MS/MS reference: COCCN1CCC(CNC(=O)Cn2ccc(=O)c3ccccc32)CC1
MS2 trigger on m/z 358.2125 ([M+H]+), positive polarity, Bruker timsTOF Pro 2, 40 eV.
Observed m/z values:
+++ > 30 %:
186.056 / 167.118 / 156.139
++ 5–30 %:
358.213 / 326.186 / 199.144 / 181.134 / 173.166 / 160.076 / 158.060 / 154.124 / 151.123 / 146.061 / 124.112 / 110.097
+ ≤ 5 %:
153.139
